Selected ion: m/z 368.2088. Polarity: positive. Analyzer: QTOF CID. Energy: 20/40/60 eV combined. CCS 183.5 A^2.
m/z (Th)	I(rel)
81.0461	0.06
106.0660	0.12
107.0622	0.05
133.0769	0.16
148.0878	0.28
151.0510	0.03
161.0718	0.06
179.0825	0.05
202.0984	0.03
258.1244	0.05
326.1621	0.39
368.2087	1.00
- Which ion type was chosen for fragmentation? [M+H]+
- What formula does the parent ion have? C20H26N5O2+
- Base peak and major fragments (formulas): 326.1621 C17H20N5O2+, 258.1244 C14H16N3O2+, 202.0984 C11H12N3O+, 148.0878 C8H10N3+, 133.0769 C8H9N2+, 107.0622 C6H7N2+, 106.0660 C7H8N+, 81.0461 C4H5N2+
- Formula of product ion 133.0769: C8H9N2+
- Suggest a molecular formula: C20H25N5O2
- What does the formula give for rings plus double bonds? 11
- Structural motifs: pyridine; pyrazole
- SMILES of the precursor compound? c1(C2OCCCC2c2nc(-c3ccc(C)c(C)n3)no2)ccnn1C(C)C
